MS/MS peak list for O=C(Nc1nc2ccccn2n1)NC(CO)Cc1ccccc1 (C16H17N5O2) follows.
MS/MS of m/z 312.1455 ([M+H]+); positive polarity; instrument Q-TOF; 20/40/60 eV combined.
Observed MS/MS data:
30-100% at m/z 135.0673,161.0466,312.1464.
5-30% at m/z 91.0547,93.0451,117.0704,152.1074,178.0736.
Ion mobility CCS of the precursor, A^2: 174.9
